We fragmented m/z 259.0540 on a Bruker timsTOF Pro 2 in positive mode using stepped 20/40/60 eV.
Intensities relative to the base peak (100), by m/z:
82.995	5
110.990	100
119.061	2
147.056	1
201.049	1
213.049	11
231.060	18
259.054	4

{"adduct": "[M+H]+", "formula": "C13H10N2O2S", "fragments": "231.060 C12H11N2OS+, 213.049 C12H9N2S+, 110.990 C5H3OS+, 82.995 C4H3S+", "name": "4-(thiophene-2-carbonyl)-1,2,3,4-tetrahydroquinoxalin-2-one", "smiles": "c1(C(=O)N2CC(=O)Nc3ccccc32)cccs1"}
